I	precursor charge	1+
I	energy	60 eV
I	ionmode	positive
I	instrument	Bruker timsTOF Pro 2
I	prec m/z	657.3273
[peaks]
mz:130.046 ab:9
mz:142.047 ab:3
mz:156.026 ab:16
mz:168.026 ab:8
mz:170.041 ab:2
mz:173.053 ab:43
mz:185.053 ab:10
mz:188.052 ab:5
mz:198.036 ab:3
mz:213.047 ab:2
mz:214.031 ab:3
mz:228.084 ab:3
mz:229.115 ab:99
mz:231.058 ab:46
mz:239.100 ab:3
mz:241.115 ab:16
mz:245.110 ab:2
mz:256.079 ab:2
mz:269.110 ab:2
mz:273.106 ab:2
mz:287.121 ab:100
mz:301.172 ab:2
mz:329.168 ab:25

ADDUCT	[2M+H]+
FORMULA	C16H22F2N2O3
PRECURSOR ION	C32H45F4N4O6+
FRAGMENTS	329.168 C16H23F2N2O3+, 287.121 C13H17F2N2O3+, 241.115 C12H15F2N2O+, 231.058 C9H9F2N2O3+, 229.115 C11H15F2N2O+, 185.053 C8H7F2N2O+, 173.053 C7H7F2N2O+, 156.026 C7H4F2NO+
SMILES	C(OC(C)C)C(=O)Nc1c(F)cc(C(=O)NCC(C)C)cc1F
